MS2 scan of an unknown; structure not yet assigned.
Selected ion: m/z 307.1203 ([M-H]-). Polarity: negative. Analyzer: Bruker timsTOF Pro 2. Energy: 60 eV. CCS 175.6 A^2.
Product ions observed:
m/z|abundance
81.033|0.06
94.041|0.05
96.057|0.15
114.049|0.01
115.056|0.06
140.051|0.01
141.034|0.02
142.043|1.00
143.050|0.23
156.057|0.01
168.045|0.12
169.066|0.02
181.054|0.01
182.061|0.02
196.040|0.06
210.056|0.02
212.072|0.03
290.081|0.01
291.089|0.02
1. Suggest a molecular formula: C17H16N4O2
2. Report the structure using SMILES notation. CC1c2nncn2CCN1C(=O)c1cccc2cc(O)ccc12
3. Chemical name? 5-{8-methyl-5H,6H,7H,8H-[1,2,4]triazolo[4,3-a]pyrazine-7-carbonyl}naphthalen-2-ol
